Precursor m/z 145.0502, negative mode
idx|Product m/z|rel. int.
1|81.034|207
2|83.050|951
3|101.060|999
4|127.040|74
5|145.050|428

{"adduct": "[M-H]-", "formula": "C6H10O4", "class": "Fatty acids and conjugates", "smiles": "O=C(O)CCCCC(=O)O", "name": "adipic acid", "reported_from": "Homo sapiens, Arabidopsis thaliana", "instrument": "Orbitrap ID-X", "collision_energy": "stepped or merged NCE 15/20/30/60"}
